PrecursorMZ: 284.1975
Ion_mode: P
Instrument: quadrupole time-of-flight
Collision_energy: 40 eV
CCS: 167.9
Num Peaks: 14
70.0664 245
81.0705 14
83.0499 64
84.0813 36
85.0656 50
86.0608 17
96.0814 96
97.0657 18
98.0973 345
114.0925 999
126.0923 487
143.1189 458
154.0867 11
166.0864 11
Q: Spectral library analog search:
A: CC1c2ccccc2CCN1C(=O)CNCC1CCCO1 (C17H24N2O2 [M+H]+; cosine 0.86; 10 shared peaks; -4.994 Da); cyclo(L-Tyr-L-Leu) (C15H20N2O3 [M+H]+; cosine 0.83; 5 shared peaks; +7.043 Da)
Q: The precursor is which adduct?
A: [M+H]+
Q: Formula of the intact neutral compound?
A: C14H25N3O3
Q: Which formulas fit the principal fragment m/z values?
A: 143.1189 C7H15N2O+; 126.0923 C7H12NO+; 114.0925 C6H12NO+; 98.0973 C6H12N+; 96.0814 C6H10N+; 85.0656 C5H9O+; 83.0499 C5H7O+; 70.0664 C4H8N+
Q: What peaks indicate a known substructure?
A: 84.0813 = tetrahydropyridinium (piperidine type)
Q: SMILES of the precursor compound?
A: CC1CCC(C(N)=O)CN1C(=O)CNCC1CCCO1
Q: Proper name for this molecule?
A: 6-methyl-1-(2-{[(oxolan-2-yl)methyl]amino}acetyl)piperidine-3-carboxamide
